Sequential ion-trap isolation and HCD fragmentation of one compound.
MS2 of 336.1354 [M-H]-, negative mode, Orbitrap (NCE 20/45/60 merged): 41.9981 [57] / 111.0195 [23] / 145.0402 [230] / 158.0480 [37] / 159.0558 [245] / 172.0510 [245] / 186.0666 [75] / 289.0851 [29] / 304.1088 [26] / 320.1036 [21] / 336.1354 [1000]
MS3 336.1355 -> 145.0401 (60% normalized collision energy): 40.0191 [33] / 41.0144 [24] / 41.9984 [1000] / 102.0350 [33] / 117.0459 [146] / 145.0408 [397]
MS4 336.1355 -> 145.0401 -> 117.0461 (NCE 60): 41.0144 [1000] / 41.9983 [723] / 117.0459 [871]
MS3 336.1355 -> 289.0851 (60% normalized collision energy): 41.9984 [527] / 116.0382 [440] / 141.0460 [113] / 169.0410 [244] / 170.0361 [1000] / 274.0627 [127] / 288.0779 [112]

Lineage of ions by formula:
C19H18N3O3- -(C11H13NO2)-> C8H5N2O- -(CO)-> C7H5N2-
Question: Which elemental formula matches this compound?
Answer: C19H19N3O3
Question: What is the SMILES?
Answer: COCc1cccc(C(=O)N(C)Cc2nc(=O)c3ccccc3[nH]2)c1
